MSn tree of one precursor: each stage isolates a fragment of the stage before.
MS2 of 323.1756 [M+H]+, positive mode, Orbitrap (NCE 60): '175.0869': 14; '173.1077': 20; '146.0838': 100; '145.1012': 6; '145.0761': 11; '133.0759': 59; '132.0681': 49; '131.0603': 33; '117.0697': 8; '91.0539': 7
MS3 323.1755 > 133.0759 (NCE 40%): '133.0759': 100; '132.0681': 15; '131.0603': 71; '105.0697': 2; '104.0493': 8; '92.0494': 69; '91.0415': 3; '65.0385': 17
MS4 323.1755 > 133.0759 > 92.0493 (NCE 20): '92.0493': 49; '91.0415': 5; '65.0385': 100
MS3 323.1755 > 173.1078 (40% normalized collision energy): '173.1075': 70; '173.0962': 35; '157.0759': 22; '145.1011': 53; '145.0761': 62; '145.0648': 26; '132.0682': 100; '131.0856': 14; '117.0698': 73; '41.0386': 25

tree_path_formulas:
C20H23N2O2+ -(C12H14O2)-> C8H9N2+ -(C2H3N)-> C6H6N+
C20H23N2O2+ -(C9H10O2)-> C11H13N2+
Question: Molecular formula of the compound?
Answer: C20H22N2O2
Question: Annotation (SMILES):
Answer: Cc1nc2ccccc2n1CC(O)COc1ccc2c(c1)CCC2
